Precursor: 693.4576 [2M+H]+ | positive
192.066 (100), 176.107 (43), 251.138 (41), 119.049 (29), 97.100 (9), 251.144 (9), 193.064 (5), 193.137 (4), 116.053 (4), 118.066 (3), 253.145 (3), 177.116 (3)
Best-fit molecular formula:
C20H30N2O3
Give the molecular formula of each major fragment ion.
193.137 C11H17N2O+; 192.066 C10H10NO3+; 176.107 C11H14NO+; 119.049 C8H7O+; 118.066 C8H8N+; 97.100 C7H13+
Q: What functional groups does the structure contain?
amide; benzene ring
Proposed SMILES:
c1ccc(CNC(=O)COC2CCCCC2C)cc1C(=O)NC(C)C
What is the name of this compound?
3-({2-[(2-methylcyclohexyl)oxy]acetamido}methyl)-N-(propan-2-yl)benzamide
Instrument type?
Bruker timsTOF Pro 2
Which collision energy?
60 eV
Collision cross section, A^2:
277.4
